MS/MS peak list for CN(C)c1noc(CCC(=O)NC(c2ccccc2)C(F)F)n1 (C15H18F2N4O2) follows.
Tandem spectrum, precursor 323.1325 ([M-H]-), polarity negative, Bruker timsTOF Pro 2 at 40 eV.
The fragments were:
117.034 (1.00) [C8H5O-], 144.045 (0.75) [C9H6NO-], 116.050 (0.31) [C8H6N-], 170.060 (0.19) [C11H8NO-], 126.066 (0.15) [C5H8N3O-], 238.063 (0.07) [C13H8N3O2-], 169.053 (0.06), 158.061 (0.06) [C10H8NO-], 130.065 (0.05) [C9H8N-], 138.067 (0.04) [C6H8N3O-], 168.046 (0.03)
CCS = 181.0
